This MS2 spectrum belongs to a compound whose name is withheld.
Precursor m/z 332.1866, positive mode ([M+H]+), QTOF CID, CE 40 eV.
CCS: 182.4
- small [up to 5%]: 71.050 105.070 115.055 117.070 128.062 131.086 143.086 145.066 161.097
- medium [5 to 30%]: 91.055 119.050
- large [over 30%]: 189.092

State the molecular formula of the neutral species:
C19H25NO4
Give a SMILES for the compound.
CCOC(=O)C1CCCN1C(=O)c1cccc(C2CCCOC2)c1
